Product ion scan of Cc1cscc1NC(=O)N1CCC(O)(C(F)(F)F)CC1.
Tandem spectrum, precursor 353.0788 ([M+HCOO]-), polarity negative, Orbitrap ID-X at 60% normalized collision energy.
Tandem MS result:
41.0028:122[C2HO-] 41.9981:934[CNO-] 44.9977:467 56.0500:58[C3H6N-] 68.9952:999[CF3-] 69.0340:462[C4H5O-] 98.0606:193[C5H8NO-] 112.0221:539[C5H6NS-] 155.0278:67 167.0278:205
